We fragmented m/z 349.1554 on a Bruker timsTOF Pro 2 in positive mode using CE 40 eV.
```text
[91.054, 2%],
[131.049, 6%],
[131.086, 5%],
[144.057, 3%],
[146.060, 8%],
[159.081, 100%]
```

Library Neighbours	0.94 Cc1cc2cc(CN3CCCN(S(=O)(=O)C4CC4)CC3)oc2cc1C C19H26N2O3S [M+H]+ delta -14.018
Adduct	[M+H]+
Formula	C21H20N2O3
Diagnostic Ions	91.054 = benzyl/tropylium
Rdbe	13
Smiles	Cc1c(C(C)NC(=O)C2CC(=O)Nc3ccccc32)oc2ccccc12
Name	N-[1-(3-methyl-1-benzofuran-2-yl)ethyl]-2-oxo-1,2,3,4-tetrahydroquinoline-4-carboxamide
